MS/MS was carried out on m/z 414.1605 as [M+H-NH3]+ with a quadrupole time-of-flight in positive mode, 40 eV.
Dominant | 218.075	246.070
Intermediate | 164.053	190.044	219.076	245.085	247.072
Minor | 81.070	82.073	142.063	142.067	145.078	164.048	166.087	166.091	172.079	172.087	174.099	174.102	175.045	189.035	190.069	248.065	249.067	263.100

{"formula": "C20H26N6O3S", "groups": "amide, imide, urea, thioether, benzene ring", "smiles": "CCc1ccccc1-n1cnnc1SCC(=O)NC1CCC(C(=O)NC(N)=O)CC1"}
